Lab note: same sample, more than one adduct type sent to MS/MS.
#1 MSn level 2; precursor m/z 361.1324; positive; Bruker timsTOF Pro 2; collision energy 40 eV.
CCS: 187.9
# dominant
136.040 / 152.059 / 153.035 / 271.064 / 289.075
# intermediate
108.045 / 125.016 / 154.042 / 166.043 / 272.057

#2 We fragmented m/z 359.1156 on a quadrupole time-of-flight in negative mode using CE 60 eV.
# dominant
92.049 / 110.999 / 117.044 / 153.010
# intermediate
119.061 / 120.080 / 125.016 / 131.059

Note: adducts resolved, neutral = 360.1251 from 361.1324 as [M+H]+; 360.1229 from 359.1156 as [M-H]-.
1. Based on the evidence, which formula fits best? C19H21ClN2O3
2. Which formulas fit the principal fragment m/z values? from the [M+H]+ precursor, 289.075 C15H14ClN2O2+; 271.064 C15H12ClN2O+; 154.042 C8H9ClN+; 152.059 C7H8N2O2+; 136.040 C7H6NO2+
3. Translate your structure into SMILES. CC1(C)COC(c2cccc(Cl)c2)CN1Cc1ncccc1C(=O)O
